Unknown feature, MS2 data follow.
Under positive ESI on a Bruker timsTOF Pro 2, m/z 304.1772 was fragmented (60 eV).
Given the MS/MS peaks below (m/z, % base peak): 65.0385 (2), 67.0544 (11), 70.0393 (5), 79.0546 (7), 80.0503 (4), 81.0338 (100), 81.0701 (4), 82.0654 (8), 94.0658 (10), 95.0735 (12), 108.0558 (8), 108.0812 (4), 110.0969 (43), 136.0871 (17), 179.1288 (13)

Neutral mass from [M+H]+: 304.1772 - 1.0073 = 303.1699 Da.
Formula: C15H21N5O2, +1.3 ppm, RDBE 8 (one of 14 candidates at 10 ppm).
The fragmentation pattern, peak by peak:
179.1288 C9H15N4+, loss of C6H7NO2
136.0871 C7H10N3+, loss of C8H12N2O2
110.0969 C7H12N+, loss of C8H10N4O2
95.0735 C6H9N+, loss of C9H13N4O2
94.0658 C6H8N+, loss of C9H14N4O2
81.0338 C5H5O+, loss of C10H17N5O
67.0544 C5H7+, loss of C10H15N5O2
Bond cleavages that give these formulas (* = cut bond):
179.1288 *CN1CCCC(Cn2cncn2)C1
110.0969 *CC1CCCN(C*)C1
81.0338 *Cc1ccco1
Record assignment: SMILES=n1(CC2CCCN(CC(=O)NCc3ccco3)C2)cncn1; formula=C15H21N5O2
